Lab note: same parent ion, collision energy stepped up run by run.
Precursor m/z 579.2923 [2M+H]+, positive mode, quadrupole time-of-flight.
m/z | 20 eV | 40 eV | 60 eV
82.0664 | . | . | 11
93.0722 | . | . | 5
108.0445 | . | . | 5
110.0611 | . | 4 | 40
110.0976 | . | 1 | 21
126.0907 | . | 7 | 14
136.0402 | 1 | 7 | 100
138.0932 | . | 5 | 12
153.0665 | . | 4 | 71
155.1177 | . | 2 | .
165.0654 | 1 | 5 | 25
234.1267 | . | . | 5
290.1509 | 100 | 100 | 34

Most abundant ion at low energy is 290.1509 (C15H20N3O3+); at high energy it is 136.0402 (C7H6NO2+).
Give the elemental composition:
C15H19N3O3
Top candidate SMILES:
CCc1noc(CC)c1CNC(=O)c1ccc(O)nc1C
Which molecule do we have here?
N-[(3,5-diethyl-1,2-oxazol-4-yl)methyl]-6-hydroxy-2-methylpyridine-3-carboxamide
